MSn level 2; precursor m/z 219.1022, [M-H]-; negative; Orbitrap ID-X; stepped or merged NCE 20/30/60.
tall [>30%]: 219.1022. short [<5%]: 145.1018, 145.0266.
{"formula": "C13H16O3", "groups": "carboxylic acid; benzene ring", "name": "4-benzyloxane-4-carboxylic acid", "smiles": "O=C(O)C1(Cc2ccccc2)CCOCC1"}
